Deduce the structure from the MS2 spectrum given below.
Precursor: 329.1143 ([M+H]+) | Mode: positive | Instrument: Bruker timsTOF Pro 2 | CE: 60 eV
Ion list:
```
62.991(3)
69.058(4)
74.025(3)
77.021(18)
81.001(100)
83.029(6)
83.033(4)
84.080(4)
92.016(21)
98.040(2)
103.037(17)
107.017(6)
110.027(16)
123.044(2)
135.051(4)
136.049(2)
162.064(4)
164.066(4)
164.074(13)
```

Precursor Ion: C12H20F3N2O3S+
Formula: C12H19F3N2O3S
Smiles: FC(F)(F)C1(CNC(=O)N2CCS(=O)(=O)CCC2C)CC1
